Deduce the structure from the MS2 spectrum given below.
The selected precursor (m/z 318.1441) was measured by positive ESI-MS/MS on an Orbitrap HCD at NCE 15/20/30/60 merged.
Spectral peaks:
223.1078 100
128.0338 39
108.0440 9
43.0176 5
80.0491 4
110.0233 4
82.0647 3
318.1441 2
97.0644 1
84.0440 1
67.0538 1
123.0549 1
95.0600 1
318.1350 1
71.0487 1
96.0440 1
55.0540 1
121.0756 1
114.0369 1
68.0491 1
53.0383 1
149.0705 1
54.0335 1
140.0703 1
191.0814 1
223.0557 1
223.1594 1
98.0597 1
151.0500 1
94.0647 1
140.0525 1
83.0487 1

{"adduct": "[M+H]+", "formula": "C16H19N3O4", "rdbe": "9", "smiles": "COC1CC(COc2cccnc2)N(C(=O)c2cc(C)on2)C1"}
